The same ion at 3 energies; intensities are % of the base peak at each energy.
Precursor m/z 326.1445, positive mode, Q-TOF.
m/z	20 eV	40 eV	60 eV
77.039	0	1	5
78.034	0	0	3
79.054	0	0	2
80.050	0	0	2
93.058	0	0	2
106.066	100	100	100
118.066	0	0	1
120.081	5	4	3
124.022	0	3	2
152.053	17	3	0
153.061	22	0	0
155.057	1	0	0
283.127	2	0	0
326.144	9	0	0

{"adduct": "[M+H]+", "fragments": "153.061 C8H11NS+; 152.053 C8H10NS+; 106.066 C7H8N+", "formula": "C17H19N5S", "smiles": "n1nnc(SCCCc2ccncc2)n1-c1ccc(C)c(C)c1"}
